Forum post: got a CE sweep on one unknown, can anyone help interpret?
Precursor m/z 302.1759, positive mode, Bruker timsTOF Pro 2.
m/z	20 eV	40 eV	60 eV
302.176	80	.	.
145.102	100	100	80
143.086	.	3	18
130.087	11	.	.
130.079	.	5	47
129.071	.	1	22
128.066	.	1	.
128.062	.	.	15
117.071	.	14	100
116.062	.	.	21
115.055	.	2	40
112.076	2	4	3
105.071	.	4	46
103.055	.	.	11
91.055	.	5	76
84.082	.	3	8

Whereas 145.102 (C11H13+) is the most intense fragment under gentle conditions, 117.071 (C9H9+) prevails under harsh ones.
1. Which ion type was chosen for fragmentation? [M+H]+
2. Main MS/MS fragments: 145.102 C11H13+, 143.086 C11H11+, 130.087 C6H12NO2+, 130.079 C10H10+, 129.071 C10H9+, 128.062 C10H8+, 117.071 C9H9+, 116.062 C9H8+
3. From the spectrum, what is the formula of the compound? C18H23NO3
4. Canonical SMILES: CC1(C(=O)N2CCC(C(=O)O)CC2)CCCc2ccccc21
